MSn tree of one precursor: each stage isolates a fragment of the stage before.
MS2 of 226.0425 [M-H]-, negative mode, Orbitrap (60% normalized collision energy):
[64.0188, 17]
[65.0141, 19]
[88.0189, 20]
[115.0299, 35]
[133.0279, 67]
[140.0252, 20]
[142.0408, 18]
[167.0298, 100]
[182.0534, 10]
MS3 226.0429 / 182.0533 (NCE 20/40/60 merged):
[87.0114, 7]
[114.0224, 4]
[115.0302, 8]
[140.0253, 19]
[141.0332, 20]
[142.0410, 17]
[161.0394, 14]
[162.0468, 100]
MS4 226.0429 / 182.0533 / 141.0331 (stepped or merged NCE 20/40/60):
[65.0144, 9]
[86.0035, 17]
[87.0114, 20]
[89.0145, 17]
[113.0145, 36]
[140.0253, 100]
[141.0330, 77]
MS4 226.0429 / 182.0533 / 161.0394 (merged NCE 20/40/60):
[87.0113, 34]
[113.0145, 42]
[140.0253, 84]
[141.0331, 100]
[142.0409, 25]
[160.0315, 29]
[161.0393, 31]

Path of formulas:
C9H6F2N3O2-, minus CO2 gives C8H6F2N3-, minus F2H3 gives C8H3N3-
C9H6F2N3O2-, minus CO2 gives C8H6F2N3-, minus FH2 gives C8H4FN3-
Molecular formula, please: C9H7F2N3O2
Canonical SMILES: Cn1ncc2nc(C(F)F)c(C(=O)O)cc21
